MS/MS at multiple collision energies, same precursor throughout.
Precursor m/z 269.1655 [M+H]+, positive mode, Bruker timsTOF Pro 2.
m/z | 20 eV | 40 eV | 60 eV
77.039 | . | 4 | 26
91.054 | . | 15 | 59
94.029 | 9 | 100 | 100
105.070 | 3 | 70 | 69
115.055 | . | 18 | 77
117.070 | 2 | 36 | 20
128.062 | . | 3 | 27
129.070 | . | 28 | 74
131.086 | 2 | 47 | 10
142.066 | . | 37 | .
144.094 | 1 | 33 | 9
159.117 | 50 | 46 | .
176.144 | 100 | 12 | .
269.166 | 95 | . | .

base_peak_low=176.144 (C12H18N+); base_peak_high=94.029 (C5H4NO+)
1. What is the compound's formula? C17H20N2O
2. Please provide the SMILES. Cc1ccccc1C1CC(C)N(C(=O)c2ccc[nH]2)C1
